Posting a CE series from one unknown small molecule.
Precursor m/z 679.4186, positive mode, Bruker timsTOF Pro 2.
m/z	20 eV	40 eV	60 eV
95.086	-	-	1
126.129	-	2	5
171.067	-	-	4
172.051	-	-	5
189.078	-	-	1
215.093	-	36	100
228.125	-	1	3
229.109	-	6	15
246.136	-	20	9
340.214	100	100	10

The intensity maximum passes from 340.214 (C19H26N5O+) at low energy to 215.093 (C11H11N4O+) at high energy.
{"adduct": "[2M+H]+", "fragments": "340.214 C19H26N5O+, 246.136 C12H16N5O+, 229.109 C12H13N4O+, 215.093 C11H11N4O+", "formula": "C19H25N5O", "smiles": "CN1CCN(C(=O)c2ncn(-c3ccccc3)n2)C2(CCCCC2)C1"}
